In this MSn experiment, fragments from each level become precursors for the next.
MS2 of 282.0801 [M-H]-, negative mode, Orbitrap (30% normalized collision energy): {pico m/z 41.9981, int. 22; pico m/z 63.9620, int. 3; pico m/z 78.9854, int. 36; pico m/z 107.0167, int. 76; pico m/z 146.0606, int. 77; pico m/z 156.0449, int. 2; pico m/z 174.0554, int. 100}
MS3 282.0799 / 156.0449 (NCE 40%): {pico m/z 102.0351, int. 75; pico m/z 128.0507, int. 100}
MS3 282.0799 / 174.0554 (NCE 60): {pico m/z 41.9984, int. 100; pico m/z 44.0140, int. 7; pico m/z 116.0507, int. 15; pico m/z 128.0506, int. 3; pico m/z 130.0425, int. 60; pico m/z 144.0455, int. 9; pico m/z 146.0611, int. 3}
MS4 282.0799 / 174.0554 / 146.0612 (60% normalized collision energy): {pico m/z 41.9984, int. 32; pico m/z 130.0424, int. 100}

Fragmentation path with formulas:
C13H16NO4S-, minus C3H10O3S gives C10H6NO-
C13H16NO4S-, minus C3H8O2S gives C10H8NO2-, minus CO gives C9H8NO-
Question: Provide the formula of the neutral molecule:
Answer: C13H17NO4S
Question: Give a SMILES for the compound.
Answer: CC(C(=O)NC1c2ccccc2CC1O)S(C)(=O)=O
